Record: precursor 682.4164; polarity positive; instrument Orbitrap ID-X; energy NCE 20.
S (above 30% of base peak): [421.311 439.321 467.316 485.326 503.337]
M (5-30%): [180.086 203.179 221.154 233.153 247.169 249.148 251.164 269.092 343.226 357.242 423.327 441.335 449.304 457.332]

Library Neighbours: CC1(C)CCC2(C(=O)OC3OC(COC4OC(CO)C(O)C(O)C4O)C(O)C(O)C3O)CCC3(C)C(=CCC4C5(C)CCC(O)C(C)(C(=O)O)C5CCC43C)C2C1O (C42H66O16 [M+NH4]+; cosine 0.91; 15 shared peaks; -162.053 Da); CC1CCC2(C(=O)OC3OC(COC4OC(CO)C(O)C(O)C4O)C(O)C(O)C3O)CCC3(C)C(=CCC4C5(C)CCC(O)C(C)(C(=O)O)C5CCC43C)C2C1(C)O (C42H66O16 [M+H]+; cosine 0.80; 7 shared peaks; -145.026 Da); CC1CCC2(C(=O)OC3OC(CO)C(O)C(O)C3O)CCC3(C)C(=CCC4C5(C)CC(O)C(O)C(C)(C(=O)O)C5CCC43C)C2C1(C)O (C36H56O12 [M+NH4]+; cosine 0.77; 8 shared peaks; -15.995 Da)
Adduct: [M+NH4]+
Formula: C36H56O11
Class: Triterpenoids
Np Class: Terpenoids; Triterpenoids; Oleanane triterpenoids
Name: Ilexhainanoside D
Smiles: CC1(C)CCC2(C(=O)OC3OC(CO)C(O)C(O)C3O)CCC3(C)C(=CCC4C5(C)CCC(O)C(C)(C(=O)O)C5CCC43C)C2C1O
